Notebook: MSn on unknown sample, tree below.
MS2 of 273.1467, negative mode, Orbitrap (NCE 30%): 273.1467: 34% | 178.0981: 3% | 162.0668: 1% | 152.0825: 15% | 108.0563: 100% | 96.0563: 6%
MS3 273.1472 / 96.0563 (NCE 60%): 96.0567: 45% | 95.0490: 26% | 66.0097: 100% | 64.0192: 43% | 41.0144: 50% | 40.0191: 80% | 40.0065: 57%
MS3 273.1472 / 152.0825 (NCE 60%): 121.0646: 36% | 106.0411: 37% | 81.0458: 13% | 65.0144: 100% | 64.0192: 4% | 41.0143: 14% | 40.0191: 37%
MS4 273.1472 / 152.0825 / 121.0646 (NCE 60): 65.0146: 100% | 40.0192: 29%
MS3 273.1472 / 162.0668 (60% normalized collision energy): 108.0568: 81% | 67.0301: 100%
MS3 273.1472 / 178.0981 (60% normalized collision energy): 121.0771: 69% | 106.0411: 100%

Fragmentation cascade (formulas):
C13H17N6O-, minus C9H11N3O gives C4H6N3-
C13H17N6O-, minus C6H7N3 gives C7H10N3O-, minus CH3O gives C6H7N3-
C13H17N6O-, minus C5H9N3 gives C8H8N3O-
C13H17N6O-, minus C4H5N3 gives C9H12N3O-
Question: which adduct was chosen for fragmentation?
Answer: [M-H]-
Question: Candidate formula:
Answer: C13H18N6O
Question: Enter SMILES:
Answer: COCc1nc(C)cc(N2CC(c3n[nH]c(C)n3)C2)n1
